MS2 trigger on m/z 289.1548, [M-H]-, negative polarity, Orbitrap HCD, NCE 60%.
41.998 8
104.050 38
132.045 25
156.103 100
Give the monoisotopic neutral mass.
290.1630
What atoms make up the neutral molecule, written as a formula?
C16H22N2O3
Main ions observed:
156.103 C8H14NO2-, 132.045 C8H6NO-, 104.050 C7H6N-, 41.998 CNO-
Diagnostic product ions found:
41.998 = cyanate
Write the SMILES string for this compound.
O=C(O)CCC1CCCN(C(=O)CCc2cccnc2)C1
